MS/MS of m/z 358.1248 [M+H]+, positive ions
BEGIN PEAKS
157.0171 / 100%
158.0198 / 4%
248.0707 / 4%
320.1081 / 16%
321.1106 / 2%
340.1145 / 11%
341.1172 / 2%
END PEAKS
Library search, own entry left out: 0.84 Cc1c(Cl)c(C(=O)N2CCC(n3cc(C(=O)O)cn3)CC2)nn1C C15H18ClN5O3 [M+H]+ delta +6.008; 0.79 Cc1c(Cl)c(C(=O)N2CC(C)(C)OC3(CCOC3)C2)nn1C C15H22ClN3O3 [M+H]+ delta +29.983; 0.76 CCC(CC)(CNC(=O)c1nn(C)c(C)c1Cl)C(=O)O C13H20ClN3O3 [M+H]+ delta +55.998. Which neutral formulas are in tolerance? C15H18ClF2N5O (+2.0 ppm), C11H25ClN5O2PS (+5.6 ppm), C17H21ClFNO4 (+9.0 ppm); 81 CHNOPSFCl formulas within 10 ppm. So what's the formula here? C15H18ClF2N5O. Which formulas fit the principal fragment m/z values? 340.1145 C15H17ClF2N5+; 157.0171 C6H6ClN2O+. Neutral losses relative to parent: H2O (water) to 340.1145. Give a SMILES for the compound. Cc1c(Cl)c(C(=O)Nc2cc(C3CCC(F)(F)CC3)n[nH]2)nn1C. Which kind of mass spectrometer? Bruker timsTOF Pro 2. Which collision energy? 40 eV. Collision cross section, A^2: 189.2.
